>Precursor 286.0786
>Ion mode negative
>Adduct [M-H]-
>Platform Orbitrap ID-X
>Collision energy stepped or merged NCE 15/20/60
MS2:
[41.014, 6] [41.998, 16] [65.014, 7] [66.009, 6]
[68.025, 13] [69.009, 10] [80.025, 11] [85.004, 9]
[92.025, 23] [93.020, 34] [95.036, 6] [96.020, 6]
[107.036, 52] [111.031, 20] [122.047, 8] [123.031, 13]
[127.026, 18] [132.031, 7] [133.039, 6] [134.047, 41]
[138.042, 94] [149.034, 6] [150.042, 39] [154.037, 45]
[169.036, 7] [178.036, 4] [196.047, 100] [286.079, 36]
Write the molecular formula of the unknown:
C9H13N5O6
Q: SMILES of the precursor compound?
Nc1ncnc(NC2OC(CO)C(O)C2O)c1[N+](=O)[O-]
Common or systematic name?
Clitocine
Which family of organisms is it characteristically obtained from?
Tricholomataceae
